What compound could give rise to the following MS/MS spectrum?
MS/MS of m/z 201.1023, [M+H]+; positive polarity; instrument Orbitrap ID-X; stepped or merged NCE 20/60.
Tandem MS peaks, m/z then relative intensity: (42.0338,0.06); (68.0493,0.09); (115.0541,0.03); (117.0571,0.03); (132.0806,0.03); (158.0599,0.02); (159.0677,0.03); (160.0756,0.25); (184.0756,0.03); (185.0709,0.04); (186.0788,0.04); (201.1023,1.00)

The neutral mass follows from [M+H]+ as 201.1023 - 1.0073 = 200.0950 Da.
Considering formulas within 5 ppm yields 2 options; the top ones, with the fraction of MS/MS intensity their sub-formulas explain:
C12H12N2O +0.3 ppm, 100%
C4H14ClFN6 -1.1 ppm, 20%
The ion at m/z 160.0756 discriminates the candidates: C12H12N2O gives C10H10NO+, while C4H14ClFN6 offers no subformula.
Fragment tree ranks C12H12N2O first (+0.3 ppm, RDBE 8).
Main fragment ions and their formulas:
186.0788 C11H10N2O+, loss of a methyl radical (CH3)
185.0709 C11H9N2O+, loss of CH4
160.0756 C10H10NO+, loss of acetonitrile (C2H3N)
68.0493 C4H6N+, loss of C8H7NO
42.0338 C2H4N+, loss of C10H9NO
Fragment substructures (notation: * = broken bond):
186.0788 *C1=NCCc2c1[nH]c1cc(O)ccc21
185.0709 *C1=NCCc2c1[nH]c1cc(O)ccc21
160.0756 *CCc1c(*)[nH]c2cc(O)ccc12
68.0493 *CCN=C(*)C
Record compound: harmalol [C12H12N2O] CC1=NCCc2c1[nH]c1cc(O)ccc21
Origin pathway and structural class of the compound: Alkaloids; Tryptophan alkaloids
Source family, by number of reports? Nitrariaceae
